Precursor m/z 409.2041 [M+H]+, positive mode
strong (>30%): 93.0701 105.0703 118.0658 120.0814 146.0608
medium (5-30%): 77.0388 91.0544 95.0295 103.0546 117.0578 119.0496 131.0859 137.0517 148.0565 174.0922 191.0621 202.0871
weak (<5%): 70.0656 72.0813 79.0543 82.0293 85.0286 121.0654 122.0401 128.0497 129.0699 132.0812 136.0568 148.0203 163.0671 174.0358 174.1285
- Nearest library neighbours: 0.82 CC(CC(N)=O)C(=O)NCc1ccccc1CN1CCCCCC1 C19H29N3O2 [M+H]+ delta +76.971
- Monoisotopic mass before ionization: 408.1962
- So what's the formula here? C23H25FN4O2
- Assign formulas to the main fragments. 137.0517 C7H6FN2+, 105.0703 C8H9+, 93.0701 C7H9+, 91.0544 C7H7+, 77.0388 C6H5+
- Indicative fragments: 91.0544 = benzyl/tropylium; 77.0388 = phenyl
- Structure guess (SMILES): O=C(CCc1nc(-c2ccc(F)cc2)no1)NCc1ccccc1CN1CCCC1
- Which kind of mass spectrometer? Bruker timsTOF Pro 2
- CE: 60 eV
- Collision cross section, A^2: 188.2
